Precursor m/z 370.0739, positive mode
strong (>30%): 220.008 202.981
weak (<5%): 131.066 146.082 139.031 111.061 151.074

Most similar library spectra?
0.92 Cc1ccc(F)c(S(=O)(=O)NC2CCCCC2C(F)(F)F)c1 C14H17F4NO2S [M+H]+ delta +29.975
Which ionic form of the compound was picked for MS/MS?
[M+H]+
exact_mass_neutral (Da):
369.0658
Candidate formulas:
C14H15F4NO4S (+2.3 ppm), C20H11N5OS (-4.9 ppm), C20H17ClNO2P (-5.2 ppm), C15H17ClN3O4P (+5.7 ppm); 139 CHNOPSFCl formulas within 10 ppm
Top-ranked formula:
C14H15F4NO4S
Fragment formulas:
220.008 C7H7FNO4S+, 202.981 C7H4FO4S+
How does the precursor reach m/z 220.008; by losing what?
C7H9F3
Degrees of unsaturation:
6
Annotated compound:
3-fluoro-4-{[2-(trifluoromethyl)cyclohexyl]sulfamoyl}benzoic acid
Top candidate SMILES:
O=C(O)c1ccc(S(=O)(=O)NC2CCCCC2C(F)(F)F)c(F)c1
Instrument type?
Bruker timsTOF Pro 2
Collision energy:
20 eV
CCS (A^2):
172.1
